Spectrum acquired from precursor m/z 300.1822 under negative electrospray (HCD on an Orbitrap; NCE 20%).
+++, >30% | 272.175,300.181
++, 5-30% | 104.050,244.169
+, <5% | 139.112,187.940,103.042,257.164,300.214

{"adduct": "[M-H]-", "formula": "C16H23N5O", "precursor_ion": "C16H22N5O-", "rdbe": "8", "groups": "amide; benzene ring", "smiles": "CC(CC(=O)Nc1ccccc1-c1nn[nH]n1)CC(C)(C)C"}
